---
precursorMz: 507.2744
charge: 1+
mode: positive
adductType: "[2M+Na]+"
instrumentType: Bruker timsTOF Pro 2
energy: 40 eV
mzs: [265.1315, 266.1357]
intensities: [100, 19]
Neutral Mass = 242.1419
Formula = C15H18N2O
Fragments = 265.1315 C15H18N2NaO+
